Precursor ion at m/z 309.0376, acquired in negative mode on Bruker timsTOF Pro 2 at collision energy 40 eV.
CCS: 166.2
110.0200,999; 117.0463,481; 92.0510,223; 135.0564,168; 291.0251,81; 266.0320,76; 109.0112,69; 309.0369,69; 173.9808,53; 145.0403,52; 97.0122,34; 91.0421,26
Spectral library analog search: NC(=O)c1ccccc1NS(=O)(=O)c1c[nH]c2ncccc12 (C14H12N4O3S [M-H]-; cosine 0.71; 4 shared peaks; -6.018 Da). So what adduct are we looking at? [M-H]-. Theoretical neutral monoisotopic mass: 310.0446. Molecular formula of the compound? C13H14N2O3S2. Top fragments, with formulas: 117.0463 C7H5N2-; 110.0200 C6H6S-; 92.0510 C6H6N-. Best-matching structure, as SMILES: Cc1cc(S(=O)(=O)Nc2ccccc2C(N)=O)c(C)s1.
